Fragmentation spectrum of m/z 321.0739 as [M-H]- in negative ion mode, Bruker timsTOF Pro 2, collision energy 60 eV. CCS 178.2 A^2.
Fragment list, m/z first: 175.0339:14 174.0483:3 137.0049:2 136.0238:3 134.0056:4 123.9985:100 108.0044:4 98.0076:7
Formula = C15H18N2O2S2
Name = N-[(2-methyl-1,3-thiazol-5-yl)methyl]-2-[4-(methylsulfanyl)phenoxy]propanamide
Smiles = CSc1ccc(OC(C)C(=O)NCc2cnc(C)s2)cc1
